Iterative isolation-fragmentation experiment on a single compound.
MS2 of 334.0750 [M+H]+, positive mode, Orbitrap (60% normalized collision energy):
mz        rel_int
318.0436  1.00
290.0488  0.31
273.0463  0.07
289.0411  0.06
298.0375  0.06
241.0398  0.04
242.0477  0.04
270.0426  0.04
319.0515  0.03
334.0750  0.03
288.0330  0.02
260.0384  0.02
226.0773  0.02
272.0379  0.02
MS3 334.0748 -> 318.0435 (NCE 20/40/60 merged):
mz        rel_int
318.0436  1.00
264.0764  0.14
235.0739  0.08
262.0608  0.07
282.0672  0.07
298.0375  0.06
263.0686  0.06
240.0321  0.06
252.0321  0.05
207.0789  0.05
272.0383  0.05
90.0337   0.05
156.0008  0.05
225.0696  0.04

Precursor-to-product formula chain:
C16H14ClFN3O2+ -(CH4)-> C15H10ClFN3O2+
Determine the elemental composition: C16H13ClFN3O2. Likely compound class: Benzodiazines. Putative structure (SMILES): COc1cc2ncnc(Nc3ccc(Cl)cc3F)c2cc1OC.
